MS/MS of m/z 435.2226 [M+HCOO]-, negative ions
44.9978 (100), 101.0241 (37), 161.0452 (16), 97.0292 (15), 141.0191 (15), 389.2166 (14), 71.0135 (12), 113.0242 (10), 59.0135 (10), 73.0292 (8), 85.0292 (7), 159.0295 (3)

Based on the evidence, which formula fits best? C19H34O8
Fragmentation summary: 161.0452 C6H9O5-, 141.0191 C6H5O4-, 101.0241 C4H5O3-, 97.0292 C5H5O2-, 44.9978 CHO2-
Signature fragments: 113.0242 = hexuronic-acid or hexose ring fragment; 59.0135 = acetate or sugar cross-ring ion
Proposed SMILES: OC1C(O)C(CO)OC(OC2C(O)CC(C)(C)C(C=CC(C)O)C2C)C1O
Instrument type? Orbitrap ID-X
CE: NCE 30
